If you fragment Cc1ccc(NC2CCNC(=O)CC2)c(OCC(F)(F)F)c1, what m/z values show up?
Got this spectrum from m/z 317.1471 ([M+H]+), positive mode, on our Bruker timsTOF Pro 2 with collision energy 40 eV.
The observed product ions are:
strong (>30%): 112.077 [C6H10NO+] 123.069 161.084 162.092 [C10H12NO+] 206.080 [C9H11F3NO+] 244.095 [C12H13F3NO+] 272.090 [C13H13F3NO2+]
medium (5-30%): 204.064 [C9H9F3NO+]
CCS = 168.8
